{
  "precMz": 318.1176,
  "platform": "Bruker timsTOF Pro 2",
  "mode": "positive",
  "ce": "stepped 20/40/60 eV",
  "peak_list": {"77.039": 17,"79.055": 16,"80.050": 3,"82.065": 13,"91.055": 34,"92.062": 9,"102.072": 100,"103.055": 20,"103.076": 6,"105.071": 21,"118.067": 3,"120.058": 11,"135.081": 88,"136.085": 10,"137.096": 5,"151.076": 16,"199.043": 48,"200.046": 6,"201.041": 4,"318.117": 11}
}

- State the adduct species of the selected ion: [M+H]+
- Uncharged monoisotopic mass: 317.1097
- Possible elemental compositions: C14H20FNO4S (+1.9 ppm), C13H19NO8 (-2.3 ppm), C9H16ClN9O2 (-3.9 ppm); 46 CHNOPSFCl formulas within 10 ppm
- Formula: C14H20FNO4S
- Peak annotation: 105.071 C5H10FO+, 103.055 C5H8FO+, 102.072 C5H9FN+, 91.055 C4H8FO+, 77.039 C6H5+
- If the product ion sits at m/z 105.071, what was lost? C9H11NO3S
- Putative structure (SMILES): COc1cc(C)c(S(=O)(=O)N2CC(F)CC2CO)cc1C
- Name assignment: [(2S,4S)-4-fluoro-1-(4-methoxy-2,5-dimethylbenzenesulfonyl)pyrrolidin-2-yl]methanol
